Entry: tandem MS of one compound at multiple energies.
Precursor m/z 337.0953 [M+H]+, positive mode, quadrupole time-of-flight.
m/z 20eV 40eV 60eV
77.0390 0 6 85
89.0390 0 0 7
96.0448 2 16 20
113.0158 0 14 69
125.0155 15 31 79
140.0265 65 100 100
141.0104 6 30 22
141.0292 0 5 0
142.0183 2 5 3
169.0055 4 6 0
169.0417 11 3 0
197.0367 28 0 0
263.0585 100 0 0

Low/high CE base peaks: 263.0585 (C13H12ClN2O2+) / 140.0265 (C7H7ClN+).
Q: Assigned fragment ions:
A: 263.0585 C13H12ClN2O2+; 197.0367 C10H10ClO2+; 169.0417 C9H10ClO+; 141.0104 C7H6ClO+; 140.0265 C7H7ClN+; 125.0155 C7H6Cl+; 113.0158 C6H6Cl+; 96.0448 C5H6NO+
Q: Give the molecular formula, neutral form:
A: C16H17ClN2O4
Q: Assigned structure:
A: CCOC(=O)C(NC(=O)Cc1cc(C)on1)c1ccc(Cl)cc1
